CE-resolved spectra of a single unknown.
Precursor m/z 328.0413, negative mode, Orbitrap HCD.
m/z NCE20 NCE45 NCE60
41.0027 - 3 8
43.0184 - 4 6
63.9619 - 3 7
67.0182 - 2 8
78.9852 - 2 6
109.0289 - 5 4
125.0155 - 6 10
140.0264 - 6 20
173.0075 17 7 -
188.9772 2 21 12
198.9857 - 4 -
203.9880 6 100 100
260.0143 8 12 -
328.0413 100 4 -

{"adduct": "[M-H]-", "fragments": "260.0143 C10H11ClNO3S-", "formula": "C14H16ClNO4S", "smiles": "Cc1c(Cl)cccc1S(=O)(=O)NCCC(O)c1ccco1"}
